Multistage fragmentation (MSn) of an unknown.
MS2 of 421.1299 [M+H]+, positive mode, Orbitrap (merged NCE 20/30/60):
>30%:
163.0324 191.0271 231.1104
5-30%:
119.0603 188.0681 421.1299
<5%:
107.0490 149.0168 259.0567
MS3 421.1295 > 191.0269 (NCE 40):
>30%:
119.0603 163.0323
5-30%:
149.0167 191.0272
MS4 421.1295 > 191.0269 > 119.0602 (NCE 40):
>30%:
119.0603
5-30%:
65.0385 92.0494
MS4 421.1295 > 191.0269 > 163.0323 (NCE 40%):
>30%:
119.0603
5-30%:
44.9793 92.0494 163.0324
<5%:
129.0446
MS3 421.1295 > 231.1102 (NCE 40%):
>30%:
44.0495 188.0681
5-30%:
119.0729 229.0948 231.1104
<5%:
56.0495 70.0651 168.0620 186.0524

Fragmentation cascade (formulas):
C20H20F3N4OS+ -(C11H13F3N2)-> C9H7N2OS+ -(C2OS)-> C7H7N2+
C20H20F3N4OS+ -(C11H13F3N2)-> C9H7N2OS+ -(CO)-> C8H7N2S+
C20H20F3N4OS+ -(C9H6N2OS)-> C11H14F3N2+
{"formula": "C20H19F3N4OS", "smiles": "c1cccc2nc(SCC(=O)N3CCN(c4cccc(C(F)(F)F)c4)CC3)[nH]c12", "name": "2-[(2-oxo-2-{4-[3-(trifluoromethyl)phenyl]-1-piperazinyl}ethyl)sulfanyl]-1H-benzimidazole"}
